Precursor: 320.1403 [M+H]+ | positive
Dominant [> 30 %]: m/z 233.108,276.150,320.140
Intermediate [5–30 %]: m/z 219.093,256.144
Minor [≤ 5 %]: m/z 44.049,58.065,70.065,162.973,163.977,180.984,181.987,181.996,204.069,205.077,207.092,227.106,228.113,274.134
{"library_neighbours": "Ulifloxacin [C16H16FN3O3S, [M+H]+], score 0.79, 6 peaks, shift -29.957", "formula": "C16H18FN3O3", "rdbe": "9", "class": "Quinolines and derivatives / Quinoline carboxylic acids", "smiles": "CCn1cc(C(=O)O)c(=O)c2cc(F)c(N3CCNCC3)cc21", "name": "norfloxacin", "instrument": "Orbitrap ID-X", "collision_energy": "30% (normalized)"}
